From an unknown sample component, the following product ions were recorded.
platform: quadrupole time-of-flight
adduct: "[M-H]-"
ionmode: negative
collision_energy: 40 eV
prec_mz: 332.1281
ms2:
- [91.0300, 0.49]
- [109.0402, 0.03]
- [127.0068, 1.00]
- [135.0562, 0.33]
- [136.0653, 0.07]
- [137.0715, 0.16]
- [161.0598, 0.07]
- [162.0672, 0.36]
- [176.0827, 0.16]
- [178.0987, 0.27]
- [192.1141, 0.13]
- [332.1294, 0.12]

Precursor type [M-H]-; M(neutral) = 332.1281 + 1.0073 = 333.1354 Da.
Mass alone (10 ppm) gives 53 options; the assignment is C16H20ClN5O, error -0.8 ppm, RDBE 9.
Fragment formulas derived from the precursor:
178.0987 C9H12N3O-, loss of C7H7ClN2
162.0672 C8H8N3O-, loss of C8H11ClN2
135.0562 C7H7N2O-, loss of C9H12ClN3
127.0068 C5H4ClN2-, loss of C11H15N3O
91.0300 C5H3N2-, loss of C11H16ClN3O
Conclusion: 2-{1-[4-(3-chloropyridin-2-yl)piperazin-1-yl]ethyl}-6-methylpyrimidin-4-ol, C16H20ClN5O, Cc1cc(O)nc(C(C)N2CCN(c3ncccc3Cl)CC2)n1.
